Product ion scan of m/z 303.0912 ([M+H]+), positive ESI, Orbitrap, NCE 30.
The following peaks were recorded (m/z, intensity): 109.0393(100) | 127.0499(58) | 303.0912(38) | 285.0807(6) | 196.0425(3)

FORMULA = C14H14N4O2S
SMILES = COc1ccc(C)c2sc(NC(=O)c3ccn(C)n3)nc12
